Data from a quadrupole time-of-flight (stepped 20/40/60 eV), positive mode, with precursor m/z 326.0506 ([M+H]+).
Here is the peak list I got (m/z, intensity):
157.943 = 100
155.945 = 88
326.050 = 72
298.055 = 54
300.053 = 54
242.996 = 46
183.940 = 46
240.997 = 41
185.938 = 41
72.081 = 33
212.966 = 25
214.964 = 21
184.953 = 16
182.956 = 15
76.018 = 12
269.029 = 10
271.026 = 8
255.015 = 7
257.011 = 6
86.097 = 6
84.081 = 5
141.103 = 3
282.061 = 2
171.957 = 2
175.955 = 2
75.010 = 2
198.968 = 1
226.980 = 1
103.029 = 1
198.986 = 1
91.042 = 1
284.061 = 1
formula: C13H16BrN3O2
smiles: CCN1CCCN(C(=O)c2ncccc2Br)CC1=O
